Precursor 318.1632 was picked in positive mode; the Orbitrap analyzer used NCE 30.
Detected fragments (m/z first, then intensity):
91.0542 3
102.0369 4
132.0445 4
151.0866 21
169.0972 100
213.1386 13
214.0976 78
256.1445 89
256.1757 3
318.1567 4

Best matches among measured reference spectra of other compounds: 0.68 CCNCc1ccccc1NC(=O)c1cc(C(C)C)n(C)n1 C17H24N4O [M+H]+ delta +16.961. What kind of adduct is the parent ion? [M+H]+. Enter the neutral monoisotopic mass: 317.1562. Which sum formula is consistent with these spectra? C17H23N3OS. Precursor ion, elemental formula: C17H24N3OS+. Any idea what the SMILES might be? CCSCc1cccc(NC(=O)c2cc(C(C)C)n(C)n2)c1.
